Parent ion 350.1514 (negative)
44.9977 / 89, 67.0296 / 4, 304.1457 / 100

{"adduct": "[M+HCOO]-", "neutral_mass": "305.1528", "formula": "C19H19N3O", "neutral_losses": "CH2O2 (formic acid from the adduct) to 304.1457", "smiles": "O=C(NCCCn1ccnc1)c1ccc(-c2ccccc2)cc1", "instrument": "Orbitrap ID-X", "collision_energy": "NCE 20%"}
